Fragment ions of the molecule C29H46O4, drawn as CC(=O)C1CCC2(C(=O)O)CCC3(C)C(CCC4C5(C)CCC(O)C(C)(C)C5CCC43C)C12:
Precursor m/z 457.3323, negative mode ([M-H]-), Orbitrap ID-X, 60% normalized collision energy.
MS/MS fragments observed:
peak_list = [
    (57.0342,100,"C3H5O-"),
    (69.0342,56,"C4H5O-"),
    (413.3406,60,"C28H45O2-"),
    (457.3307,84,"C29H45O4-")
]
